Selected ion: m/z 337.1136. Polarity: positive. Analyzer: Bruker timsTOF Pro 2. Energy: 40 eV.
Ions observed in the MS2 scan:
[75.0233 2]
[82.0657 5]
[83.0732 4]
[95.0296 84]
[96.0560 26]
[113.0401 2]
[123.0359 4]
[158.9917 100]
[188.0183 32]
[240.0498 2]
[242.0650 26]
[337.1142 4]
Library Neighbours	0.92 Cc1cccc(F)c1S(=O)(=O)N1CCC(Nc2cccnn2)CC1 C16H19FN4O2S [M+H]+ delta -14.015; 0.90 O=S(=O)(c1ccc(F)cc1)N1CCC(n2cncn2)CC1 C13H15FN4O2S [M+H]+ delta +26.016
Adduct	[M+H]+
Formula	C15H17FN4O2S
Precursor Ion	C15H18FN4O2S+
Groups	sulfonamide; benzene ring; piperidine; aryl fluoride
Smiles	O=S(=O)(c1cccc(F)c1)N1CCC(Nc2cccnn2)CC1
